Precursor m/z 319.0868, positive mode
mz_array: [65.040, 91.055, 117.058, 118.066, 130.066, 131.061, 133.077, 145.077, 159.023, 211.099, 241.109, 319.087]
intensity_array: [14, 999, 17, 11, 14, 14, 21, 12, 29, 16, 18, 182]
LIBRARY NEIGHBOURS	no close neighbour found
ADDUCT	[M+H]+
CANDIDATE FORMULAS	C9H17F3N4OS2 (-0.2 ppm), C14H14N4O3S (+2.7 ppm), C21H15ClO (-5.1 ppm), C18H16ClFO2 (-8.7 ppm); 75 CHNOPSFCl formulas within 10 ppm
FORMULA	C14H14N4O3S
GROUPS	sulfone; benzene ring; imidazole
SMILES	CS(=O)(=O)c1nccn1Cc1nc(Cc2ccccc2)no1
NAME	3-benzyl-5-[(2-methanesulfonyl-1H-imidazol-1-yl)methyl]-1,2,4-oxadiazole
INSTRUMENT	Bruker timsTOF Pro 2
COLLISION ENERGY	stepped 20/40/60 eV
CCS	168.7
